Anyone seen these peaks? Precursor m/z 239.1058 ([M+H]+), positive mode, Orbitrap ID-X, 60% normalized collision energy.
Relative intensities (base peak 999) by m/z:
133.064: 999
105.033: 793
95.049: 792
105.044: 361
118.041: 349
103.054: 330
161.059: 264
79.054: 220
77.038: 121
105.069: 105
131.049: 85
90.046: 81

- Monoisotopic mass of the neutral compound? 238.0994
- Product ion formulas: 133.064 C9H9O+, 105.033 C7H5O+, 95.049 C6H7O+
- formula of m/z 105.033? C7H5O+
- Which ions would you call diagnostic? 105.033 = benzoyl, 77.038 = phenyl
- Proposed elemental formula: C16H14O2
- What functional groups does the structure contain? ketone; methoxy; benzene ring
- What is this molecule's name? 4-Methoxychalcone
- Top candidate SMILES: COc1ccc(C=CC(=O)c2ccccc2)cc1
